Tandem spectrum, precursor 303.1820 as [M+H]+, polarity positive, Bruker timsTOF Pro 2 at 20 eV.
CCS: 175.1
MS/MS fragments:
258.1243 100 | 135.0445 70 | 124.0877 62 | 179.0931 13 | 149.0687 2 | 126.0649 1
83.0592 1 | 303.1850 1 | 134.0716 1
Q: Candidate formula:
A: C16H22N4O2
Q: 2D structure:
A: Cc1ccc(C(=O)NCC(c2cnn(C)c2)N(C)C)c(O)c1
Q: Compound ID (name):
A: N-[2-(dimethylamino)-2-(1-methyl-1H-pyrazol-4-yl)ethyl]-2-hydroxy-4-methylbenzamide
